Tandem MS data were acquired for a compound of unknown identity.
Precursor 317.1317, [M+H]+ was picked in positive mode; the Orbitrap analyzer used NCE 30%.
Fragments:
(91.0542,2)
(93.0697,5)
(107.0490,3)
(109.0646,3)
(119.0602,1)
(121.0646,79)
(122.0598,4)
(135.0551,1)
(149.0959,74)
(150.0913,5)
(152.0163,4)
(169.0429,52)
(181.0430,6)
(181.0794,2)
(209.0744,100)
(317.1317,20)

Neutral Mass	316.1245
Precursor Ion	C17H21N2O2S+
Fragments	209.0744 C10H13N2OS+; 181.0430 C8H9N2OS+; 169.0429 C7H9N2OS+; 152.0163 C7H6NOS+; 149.0959 C10H13O+; 121.0646 C8H9O+; 107.0490 C7H7O+; 93.0697 C7H9+
Formula	C17H20N2O2S
Rdbe	9
Groups	thioether, benzene ring, pyrimidine
Smiles	C(COc1ccc(C)cc1)CSc1nc(=O)c2c([nH]1)CCC2
